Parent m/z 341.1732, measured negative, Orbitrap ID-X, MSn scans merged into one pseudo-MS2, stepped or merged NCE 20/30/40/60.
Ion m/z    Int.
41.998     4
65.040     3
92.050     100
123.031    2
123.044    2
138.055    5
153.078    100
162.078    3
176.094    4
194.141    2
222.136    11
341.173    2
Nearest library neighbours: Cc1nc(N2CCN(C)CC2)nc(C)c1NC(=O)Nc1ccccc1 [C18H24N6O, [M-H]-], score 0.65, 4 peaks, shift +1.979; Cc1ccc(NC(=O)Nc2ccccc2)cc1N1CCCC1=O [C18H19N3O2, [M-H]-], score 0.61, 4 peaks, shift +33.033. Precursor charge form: [M-H]-. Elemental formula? C17H22N6O2. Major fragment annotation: 222.136 C10H16N5O-, 176.094 C8H10N5-, 92.050 C6H6N-, 41.998 CNO-. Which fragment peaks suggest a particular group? 41.998 = cyanate. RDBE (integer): 10. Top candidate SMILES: CN(C)c1nc(N2CCOCC2)ncc1NC(=O)Nc1ccccc1.
